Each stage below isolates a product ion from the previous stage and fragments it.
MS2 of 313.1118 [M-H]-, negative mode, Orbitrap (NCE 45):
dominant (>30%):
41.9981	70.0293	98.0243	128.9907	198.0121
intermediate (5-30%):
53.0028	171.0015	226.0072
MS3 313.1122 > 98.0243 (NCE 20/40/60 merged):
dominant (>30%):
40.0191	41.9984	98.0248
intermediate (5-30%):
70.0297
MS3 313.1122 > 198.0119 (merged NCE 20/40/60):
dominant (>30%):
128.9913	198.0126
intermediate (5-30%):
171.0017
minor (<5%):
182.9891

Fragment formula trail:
C15H19ClFN2O2- -(C11H15ClFN)-> C4H4NO2-
FORMULA	C15H20ClFN2O2
SMILES	O=C(NC(CO)CN1CCCCC1)c1cc(F)cc(Cl)c1
